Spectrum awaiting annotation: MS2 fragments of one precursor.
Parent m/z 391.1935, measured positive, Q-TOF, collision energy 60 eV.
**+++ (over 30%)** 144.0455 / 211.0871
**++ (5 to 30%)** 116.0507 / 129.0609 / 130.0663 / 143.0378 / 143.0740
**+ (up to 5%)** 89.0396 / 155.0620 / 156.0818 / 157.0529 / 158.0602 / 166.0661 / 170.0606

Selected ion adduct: [M+H]+. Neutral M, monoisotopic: 390.1856. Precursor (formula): C23H24FN4O+. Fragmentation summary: 211.0871 C13H11N2O+, 170.0606 C11H8NO+, 158.0602 C10H8NO+, 144.0455 C9H6NO+. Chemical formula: C23H23FN4O. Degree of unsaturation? 14. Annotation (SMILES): c1cc(N2CCN(C(=O)c3cn(CCCC#N)c4ccccc34)CC2)ccc1F.
